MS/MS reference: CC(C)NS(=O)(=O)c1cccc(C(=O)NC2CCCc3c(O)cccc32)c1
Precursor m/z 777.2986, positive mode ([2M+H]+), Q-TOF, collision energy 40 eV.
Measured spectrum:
medium (5-30%): [201.0335 / 389.1530 [C20H25N2O4S+]]
tall (>30%): [147.0808 [C10H11O+] / 243.0800 [C10H15N2O3S+]]
